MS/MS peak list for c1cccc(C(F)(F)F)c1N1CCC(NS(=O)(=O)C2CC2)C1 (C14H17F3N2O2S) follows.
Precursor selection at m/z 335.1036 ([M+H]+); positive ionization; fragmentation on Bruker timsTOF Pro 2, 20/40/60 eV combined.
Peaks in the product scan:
m/z 335.1045,100 [C14H18F3N2O2S+]; 214.0843,77 [C11H11F3N+]; 172.0387,33; 145.0264,32 [C7H4F3+]; 194.0781,23 [C11H10F2N+]; 154.0468,21 [C8H6F2N+]; 127.0359,17 [C7H5F2+]; 174.0615,13; 159.0421,8 [C8H6F3+]; 166.0466,6 [C9H6F2N+]; 154.0653,6; 209.0893,6.
CCS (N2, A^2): 166.1
